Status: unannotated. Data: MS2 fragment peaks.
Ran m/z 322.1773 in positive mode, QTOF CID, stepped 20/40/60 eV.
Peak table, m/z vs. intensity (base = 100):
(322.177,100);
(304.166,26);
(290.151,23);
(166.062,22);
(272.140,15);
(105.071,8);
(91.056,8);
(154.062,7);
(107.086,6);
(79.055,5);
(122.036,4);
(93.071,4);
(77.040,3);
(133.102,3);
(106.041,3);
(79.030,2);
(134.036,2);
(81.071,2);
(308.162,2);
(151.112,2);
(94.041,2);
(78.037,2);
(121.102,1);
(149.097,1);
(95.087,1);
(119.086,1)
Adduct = [M+H]+
Formula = C16H23N3O4
Smiles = COC(=O)c1ccc(NCC2CCC3(CCOCC3)C2O)nn1
